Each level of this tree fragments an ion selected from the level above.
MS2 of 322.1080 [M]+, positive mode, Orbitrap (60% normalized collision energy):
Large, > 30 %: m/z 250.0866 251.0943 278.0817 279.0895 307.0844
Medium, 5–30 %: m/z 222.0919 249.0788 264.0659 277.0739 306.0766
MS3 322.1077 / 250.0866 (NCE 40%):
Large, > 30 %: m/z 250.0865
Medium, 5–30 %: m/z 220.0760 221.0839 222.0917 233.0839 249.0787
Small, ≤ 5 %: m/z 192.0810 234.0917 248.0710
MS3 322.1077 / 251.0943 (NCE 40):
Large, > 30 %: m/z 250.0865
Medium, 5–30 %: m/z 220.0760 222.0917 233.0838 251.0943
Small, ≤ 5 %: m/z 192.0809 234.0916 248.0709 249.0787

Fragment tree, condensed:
C19H16NO4+, minus C3H4O2 gives C16H12NO2+
C19H16NO4+, minus C3H3O2 gives C16H13NO2+
Formula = C19H16NO4+
Class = Protoberberine alkaloids and derivatives
Name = Groenlandicine
Smiles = COc1cc2c(cc1O)CC[n+]1cc3c4c(ccc3cc1-2)OCO4
Reported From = Coptis trifolia, Coptis japonica
